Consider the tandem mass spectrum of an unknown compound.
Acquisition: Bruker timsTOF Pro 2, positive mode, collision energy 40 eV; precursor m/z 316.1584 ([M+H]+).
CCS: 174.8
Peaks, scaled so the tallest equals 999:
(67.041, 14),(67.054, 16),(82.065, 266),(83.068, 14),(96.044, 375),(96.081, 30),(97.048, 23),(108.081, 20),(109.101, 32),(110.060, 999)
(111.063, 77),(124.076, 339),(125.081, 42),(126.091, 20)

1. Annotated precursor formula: C15H26NO4S+
2. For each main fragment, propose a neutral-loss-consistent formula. 124.076 C7H10NO+, 110.060 C6H8NO+, 96.044 C5H6NO+
3. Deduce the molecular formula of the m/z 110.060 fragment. C6H8NO+
4. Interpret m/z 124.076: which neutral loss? C8H16O3S
5. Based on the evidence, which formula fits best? C15H25NO4S
6. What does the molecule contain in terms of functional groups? sulfone; alcohol
7. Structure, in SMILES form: CCc1noc(C)c1CS(=O)(=O)CC1(O)CCC(C)CC1
